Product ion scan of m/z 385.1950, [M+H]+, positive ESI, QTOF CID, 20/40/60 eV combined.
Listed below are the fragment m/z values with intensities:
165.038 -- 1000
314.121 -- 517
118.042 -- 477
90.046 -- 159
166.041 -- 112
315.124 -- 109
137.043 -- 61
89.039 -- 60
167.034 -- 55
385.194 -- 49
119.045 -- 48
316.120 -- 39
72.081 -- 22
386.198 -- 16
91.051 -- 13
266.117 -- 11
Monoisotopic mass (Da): 384.1871. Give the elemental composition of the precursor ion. C22H29N2O2S+. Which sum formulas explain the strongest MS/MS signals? 314.121 C18H20NO2S+, 165.038 C9H9OS+, 137.043 C8H9S+, 118.042 C8H6O+, 90.046 C7H6+. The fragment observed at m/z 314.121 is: C18H20NO2S+. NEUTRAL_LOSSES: C4H9N (pyrrolidine) to 314.121. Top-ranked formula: C22H28N2O2S. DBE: 10. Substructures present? amide; methoxy; tertiary amine; thioether; benzene ring; pyrrolidine. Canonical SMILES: COc1ccc(C(CNC(=O)c2ccc(CSC)cc2)N2CCCC2)cc1. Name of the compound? N-[2-(4-methoxyphenyl)-2-(pyrrolidin-1-yl)ethyl]-4-[(methylsulfanyl)methyl]benzamide.
